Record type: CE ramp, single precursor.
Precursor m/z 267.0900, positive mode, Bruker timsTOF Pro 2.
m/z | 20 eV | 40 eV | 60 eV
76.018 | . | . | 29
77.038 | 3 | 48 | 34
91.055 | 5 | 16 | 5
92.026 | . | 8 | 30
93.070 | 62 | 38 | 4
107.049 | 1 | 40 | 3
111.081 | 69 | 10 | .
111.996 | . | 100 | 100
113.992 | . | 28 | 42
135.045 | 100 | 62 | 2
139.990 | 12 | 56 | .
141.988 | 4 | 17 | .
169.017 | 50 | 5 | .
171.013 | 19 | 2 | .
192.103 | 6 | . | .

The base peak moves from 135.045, C8H7O2+, at the lowest energy to 111.996, C5H3ClN+, at the highest.
Adduct	[M+H-H2O]+
Fragments	169.017 C7H6ClN2O+, 139.990 C6H3ClNO+, 135.045 C8H7O2+, 111.996 C5H3ClN+, 111.081 C7H11O+, 107.049 C7H7O+, 93.070 C7H9+, 91.055 C7H7+
Formula	C13H17ClN2O3
Smiles	C(C(C)C)C(CNC(=O)c1ccc(Cl)cn1)C(=O)O
